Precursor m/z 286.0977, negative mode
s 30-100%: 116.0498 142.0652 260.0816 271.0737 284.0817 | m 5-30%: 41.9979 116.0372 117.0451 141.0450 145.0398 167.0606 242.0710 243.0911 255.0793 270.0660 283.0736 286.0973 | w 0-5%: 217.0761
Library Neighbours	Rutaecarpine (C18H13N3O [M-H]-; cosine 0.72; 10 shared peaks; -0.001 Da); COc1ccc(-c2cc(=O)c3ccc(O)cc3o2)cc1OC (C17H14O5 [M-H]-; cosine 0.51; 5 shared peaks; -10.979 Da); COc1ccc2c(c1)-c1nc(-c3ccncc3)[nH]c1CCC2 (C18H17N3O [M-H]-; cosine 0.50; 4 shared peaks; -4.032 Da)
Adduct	[M-H]-
Neutral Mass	287.1059
Formula	C18H13N3O
Fragments	271.0737 C17H9N3O-, 270.0660 C17H8N3O-, 260.0816 C16H10N3O-, 242.0710 C16H8N3-, 142.0652 C10H8N-, 141.0450 C9H5N2-, 116.0498 C8H6N-, 41.9979 CNO-
Neutral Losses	C2H2 (acetylene) to 260.0816
Class	Indoles and derivatives
Groups	benzene ring; pyridine; indole
Smiles	O=c1c2cnccc2cc2n1CCc1c-2[nH]c2ccccc12
Name	Parvine
Reported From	Sarcocephalus latifolius, Sarcocephalus pobeguinii, Nauclea parva, Nauclea orientalis
Instrument	Orbitrap ID-X
Collision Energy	NCE 75
